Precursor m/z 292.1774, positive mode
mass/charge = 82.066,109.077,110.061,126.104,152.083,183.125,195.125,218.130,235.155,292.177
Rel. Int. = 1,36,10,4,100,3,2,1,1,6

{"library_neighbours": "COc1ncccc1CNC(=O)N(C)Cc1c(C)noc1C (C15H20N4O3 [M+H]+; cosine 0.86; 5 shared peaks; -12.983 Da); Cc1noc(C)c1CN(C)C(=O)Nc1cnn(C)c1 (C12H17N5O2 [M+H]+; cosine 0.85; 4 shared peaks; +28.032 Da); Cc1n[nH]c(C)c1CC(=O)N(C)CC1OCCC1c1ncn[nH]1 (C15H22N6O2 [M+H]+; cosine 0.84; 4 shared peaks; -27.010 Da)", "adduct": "[M+H]+", "candidate_formulas": "C14H21N5O2 (+2.1 ppm), C12H26N3O3P (-3.6 ppm), C14H29NOS2 (+3.7 ppm), C13H26ClN3O2 (-4.2 ppm), C13H25NO6 (+6.6 ppm); 9 CHNOPSFCl formulas within 10 ppm", "formula": "C14H21N5O2", "groups": "urea, pyrazole", "smiles": "Cc1noc(C)c1CN(C)C(=O)NCCc1cnn(C)c1", "instrument": "Bruker timsTOF Pro 2", "collision_energy": "stepped 20/40/60 eV", "ccs": "156.8"}
